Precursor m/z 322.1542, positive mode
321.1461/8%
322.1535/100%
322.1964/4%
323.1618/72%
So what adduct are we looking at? [M]+
Formulas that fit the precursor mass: C15H27ClO5 (+0.1 ppm), C17H18N6O (+1.7 ppm), C17H26N2S2 (+3.1 ppm), C15H23N4O2P (-3.5 ppm), C16H23ClN4O (-4.0 ppm); 21 CHNOPSFCl formulas within 5 ppm
Which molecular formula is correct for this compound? C17H18N6O
Instrument: Orbitrap ID-X
Collision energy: NCE 20
